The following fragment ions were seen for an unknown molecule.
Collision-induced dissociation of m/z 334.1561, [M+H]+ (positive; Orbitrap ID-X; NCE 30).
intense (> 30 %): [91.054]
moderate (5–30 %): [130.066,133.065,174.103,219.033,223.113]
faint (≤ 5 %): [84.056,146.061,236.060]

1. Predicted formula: C20H19N3O2
2. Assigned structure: O=C(Nc1cnn(Cc2ccccc2)c1)C1CCOc2ccccc21
